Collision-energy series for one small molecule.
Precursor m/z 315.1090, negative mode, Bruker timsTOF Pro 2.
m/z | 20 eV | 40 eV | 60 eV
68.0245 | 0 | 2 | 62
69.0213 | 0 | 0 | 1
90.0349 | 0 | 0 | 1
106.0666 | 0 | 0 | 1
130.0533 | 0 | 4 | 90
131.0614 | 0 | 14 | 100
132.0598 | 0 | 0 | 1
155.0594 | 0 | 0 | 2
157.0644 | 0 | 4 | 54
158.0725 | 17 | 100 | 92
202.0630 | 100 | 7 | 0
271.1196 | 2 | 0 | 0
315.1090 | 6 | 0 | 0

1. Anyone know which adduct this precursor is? [M-H]-
2. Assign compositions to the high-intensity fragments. 158.0725 C9H8N3-, 68.0245 C2H2N3-
3. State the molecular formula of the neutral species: C15H16N4O4
4. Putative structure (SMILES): Cc1cc(-n2cncn2)ccc1C(=O)N1CCOCC1C(=O)O
